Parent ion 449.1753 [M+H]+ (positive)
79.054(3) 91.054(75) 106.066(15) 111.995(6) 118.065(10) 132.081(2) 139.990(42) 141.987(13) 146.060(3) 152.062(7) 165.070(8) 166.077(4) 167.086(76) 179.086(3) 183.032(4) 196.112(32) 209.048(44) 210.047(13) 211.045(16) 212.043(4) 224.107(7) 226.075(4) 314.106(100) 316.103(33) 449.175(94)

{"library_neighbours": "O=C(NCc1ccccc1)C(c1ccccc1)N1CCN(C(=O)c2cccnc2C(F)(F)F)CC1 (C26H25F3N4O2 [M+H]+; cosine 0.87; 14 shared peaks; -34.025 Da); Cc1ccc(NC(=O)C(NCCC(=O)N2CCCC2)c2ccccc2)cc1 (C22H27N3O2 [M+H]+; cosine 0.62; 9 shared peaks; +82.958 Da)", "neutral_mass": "448.1666", "formula": "C25H25ClN4O2", "precursor_ion": "C25H26ClN4O2+", "fragments": "314.106 C17H17ClN3O+; 209.048 C10H10ClN2O+; 91.054 C7H7+", "diagnostic_ions": "91.054 = benzyl/tropylium", "smiles": "O=C(NCc1ccccc1)C(c1ccccc1)N1CCN(C(=O)c2ccncc2Cl)CC1", "instrument": "Bruker timsTOF Pro 2", "collision_energy": "20/40/60 eV combined", "ccs": "212.8"}
